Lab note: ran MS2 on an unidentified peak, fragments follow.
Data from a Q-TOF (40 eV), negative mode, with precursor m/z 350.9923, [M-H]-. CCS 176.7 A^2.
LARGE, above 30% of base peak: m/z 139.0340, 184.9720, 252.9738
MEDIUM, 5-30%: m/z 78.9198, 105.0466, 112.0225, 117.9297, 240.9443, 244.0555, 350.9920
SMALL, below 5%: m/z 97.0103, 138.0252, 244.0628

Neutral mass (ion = [M-H]-): 350.9923 + 1.0073 = 351.9996 Da.
Elemental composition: C13H13BrN4OS, +0.7 ppm, RDBE 9.
Fragment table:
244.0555 C12H10N3OS-, loss of CH2BrN
184.9720 C6H6BrN2-, loss of C7H6N2OS
139.0340 C6H7N2S-, loss of C7H5BrN2O
112.0225 C5H6NS-, loss of C8H6BrN3O
105.0466 C6H5N2-, loss of C7H7BrN2OS
78.9198 Br-, loss of C13H12N4OS; bromide
Explained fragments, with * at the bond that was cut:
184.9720 *c1[nH]nc(C2CC2)c1Br
139.0340 *Nc1nc2c(s1)CCC2
105.0466 *c1[nH]nc(C2CC2)c1*
The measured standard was 4-bromo-N-{4H,5H,6H-cyclopenta[d][1,3]thiazol-2-yl}-3-cyclopropyl-1H-pyrazole-5-carboxamide (C13H13BrN4OS), SMILES O=C(Nc1nc2c(s1)CCC2)c1[nH]nc(C2CC2)c1Br.
